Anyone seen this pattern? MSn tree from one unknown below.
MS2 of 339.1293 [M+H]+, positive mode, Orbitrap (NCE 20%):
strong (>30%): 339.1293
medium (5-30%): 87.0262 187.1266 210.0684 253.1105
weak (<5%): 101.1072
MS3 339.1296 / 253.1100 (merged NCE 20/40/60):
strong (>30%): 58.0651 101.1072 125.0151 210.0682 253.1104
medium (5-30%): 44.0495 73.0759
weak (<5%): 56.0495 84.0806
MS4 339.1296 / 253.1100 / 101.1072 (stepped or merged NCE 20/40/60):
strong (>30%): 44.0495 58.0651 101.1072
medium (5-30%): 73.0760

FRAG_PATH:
C17H24ClN2OS+, minus C4H6S gives C13H18ClN2O+, minus C8H5ClO gives C5H13N2+
Formula: C17H23ClN2OS
Smiles: O=C(Cc1ccccc1Cl)N1CCCN(C2CCSC2)CC1
